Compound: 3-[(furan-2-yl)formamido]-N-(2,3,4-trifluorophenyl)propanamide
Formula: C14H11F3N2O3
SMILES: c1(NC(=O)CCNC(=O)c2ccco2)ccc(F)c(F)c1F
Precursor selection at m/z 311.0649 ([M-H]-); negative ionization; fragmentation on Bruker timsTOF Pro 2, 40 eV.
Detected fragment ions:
Low (0-5%)	180.0267,126.0160,106.0102,86.0038
Mid (5-30%)	154.0113
High (30-100%)	168.0267,146.0226
